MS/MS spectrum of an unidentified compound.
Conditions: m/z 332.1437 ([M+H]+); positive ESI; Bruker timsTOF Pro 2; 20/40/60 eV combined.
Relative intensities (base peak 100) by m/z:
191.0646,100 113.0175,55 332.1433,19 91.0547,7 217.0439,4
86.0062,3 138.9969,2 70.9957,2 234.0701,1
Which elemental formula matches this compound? C17H21N3O2S. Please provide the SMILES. O=C(Nc1nc(Cc2ccccc2)cs1)NC1CCC(O)CC1.
